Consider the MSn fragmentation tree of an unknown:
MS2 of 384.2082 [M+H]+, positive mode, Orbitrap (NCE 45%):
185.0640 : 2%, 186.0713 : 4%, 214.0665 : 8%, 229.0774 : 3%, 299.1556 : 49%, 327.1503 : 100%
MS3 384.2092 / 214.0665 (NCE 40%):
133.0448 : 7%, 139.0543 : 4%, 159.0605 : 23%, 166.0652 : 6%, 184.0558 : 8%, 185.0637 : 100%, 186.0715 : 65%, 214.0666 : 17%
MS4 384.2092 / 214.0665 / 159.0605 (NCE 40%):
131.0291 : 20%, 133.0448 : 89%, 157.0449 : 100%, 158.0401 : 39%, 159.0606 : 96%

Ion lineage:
C22H27FN3O2+, minus C9H18N2O gives C13H9FNO+, minus C2HNO gives C11H8F+
Anyone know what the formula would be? C22H26FN3O2
Compound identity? Losmapimod
Which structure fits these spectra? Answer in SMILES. Cc1c(F)cc(C(=O)NC2CC2)cc1-c1ccc(C(=O)NCC(C)(C)C)cn1
